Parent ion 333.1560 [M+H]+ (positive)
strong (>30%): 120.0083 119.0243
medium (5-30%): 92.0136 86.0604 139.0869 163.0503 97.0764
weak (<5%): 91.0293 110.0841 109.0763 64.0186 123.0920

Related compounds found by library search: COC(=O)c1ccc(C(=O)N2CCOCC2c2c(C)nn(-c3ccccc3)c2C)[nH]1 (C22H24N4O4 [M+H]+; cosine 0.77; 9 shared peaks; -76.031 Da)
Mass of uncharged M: 332.1485
MolecularFormula: C16H20N4O4
Proposed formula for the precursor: C16H21N4O4+
SMILES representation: COC(=O)c1ccc(C(=O)N2CCOCC2c2c(C)n[nH]c2C)[nH]1
Compound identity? methyl 5-[3-(3,5-dimethyl-1H-pyrazol-4-yl)morpholine-4-carbonyl]-1H-pyrrole-2-carboxylate
MS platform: Bruker timsTOF Pro 2
CE: 60 eV
CCS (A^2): 186.0
